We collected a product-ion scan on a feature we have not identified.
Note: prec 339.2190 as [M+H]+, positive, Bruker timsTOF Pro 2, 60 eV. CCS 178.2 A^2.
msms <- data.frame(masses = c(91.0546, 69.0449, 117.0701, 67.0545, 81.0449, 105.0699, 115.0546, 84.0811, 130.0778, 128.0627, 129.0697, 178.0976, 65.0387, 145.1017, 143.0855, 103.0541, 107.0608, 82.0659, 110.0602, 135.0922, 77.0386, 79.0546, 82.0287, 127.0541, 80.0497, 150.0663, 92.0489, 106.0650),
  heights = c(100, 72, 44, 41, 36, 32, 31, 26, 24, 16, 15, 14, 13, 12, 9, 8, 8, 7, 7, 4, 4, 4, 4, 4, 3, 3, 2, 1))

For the [M+H]+ case the neutral comes to 339.2190 - 1.0073 = 338.2117 Da.
Taking C20H26N4O from the 23 candidates at 10 ppm (+3.1 ppm error, RDBE 10).
Assigned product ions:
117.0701 C9H9+, loss of C11H18N4O
115.0546 C9H7+, loss of C11H20N4O
105.0699 C8H9+, loss of C12H18N4O
91.0546 C7H7+, loss of C13H20N4O; benzyl/tropylium
81.0449 C4H5N2+, loss of C16H22N2O
69.0449 C3H5N2+, loss of C17H22N2O
67.0545 C5H7+, loss of C15H20N4O
Thus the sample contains N-[(1-benzylcyclopropyl)methyl]-4-(1H-pyrazol-1-yl)piperidine-1-carboxamide (C20H26N4O), drawn as c1ccccc1CC1(CNC(=O)N2CCC(n3cccn3)CC2)CC1.
